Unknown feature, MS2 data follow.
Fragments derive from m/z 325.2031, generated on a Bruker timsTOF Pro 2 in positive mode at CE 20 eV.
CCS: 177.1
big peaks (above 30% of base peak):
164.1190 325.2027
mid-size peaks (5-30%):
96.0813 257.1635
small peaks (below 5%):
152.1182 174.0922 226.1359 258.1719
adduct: [M+H]+
formula: C19H24N4O
name: 1-(2,3-dihydro-1H-indol-1-yl)-3-{2-[(1H-pyrazol-1-yl)methyl]pyrrolidin-1-yl}propan-1-one
smiles: O=C(CCN1CCCC1Cn1cccn1)N1CCc2ccccc21
